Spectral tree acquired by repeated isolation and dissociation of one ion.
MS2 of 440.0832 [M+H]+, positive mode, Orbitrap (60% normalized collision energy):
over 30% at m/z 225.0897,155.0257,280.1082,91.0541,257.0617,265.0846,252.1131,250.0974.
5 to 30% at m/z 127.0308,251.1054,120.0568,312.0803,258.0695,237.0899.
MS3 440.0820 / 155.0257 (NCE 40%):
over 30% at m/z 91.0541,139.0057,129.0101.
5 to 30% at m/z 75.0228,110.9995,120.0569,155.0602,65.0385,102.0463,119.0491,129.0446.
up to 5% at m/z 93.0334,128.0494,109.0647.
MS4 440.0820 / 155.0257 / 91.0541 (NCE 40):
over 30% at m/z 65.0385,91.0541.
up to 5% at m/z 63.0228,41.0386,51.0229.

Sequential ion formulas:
C22H19ClN3O3S+, minus C14H11N3O2S gives C8H8ClO+, minus CHClO gives C7H7+
- Determine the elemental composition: C22H18ClN3O3S
- Best-matching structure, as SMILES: CC(Oc1cccc(Cl)c1)C(=O)Nc1ccc2c(c1)Sc1ncccc1C(=O)N2C
